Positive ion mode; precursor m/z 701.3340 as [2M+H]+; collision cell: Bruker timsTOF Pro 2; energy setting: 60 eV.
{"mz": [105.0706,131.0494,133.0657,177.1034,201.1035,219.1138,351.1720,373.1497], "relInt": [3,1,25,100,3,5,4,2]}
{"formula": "C21H22N2O3", "fragments": "219.1138 C12H15N2O2+, 177.1034 C10H13N2O+, 133.0657 C9H9O+", "groups": "amide, lactam, benzene ring", "smiles": "O=C(CC1CCOc2ccccc21)Nc1cccc(N2CCCC2=O)c1", "name": "2-(3,4-dihydro-2H-1-benzopyran-4-yl)-N-[3-(2-oxopyrrolidin-1-yl)phenyl]acetamide"}
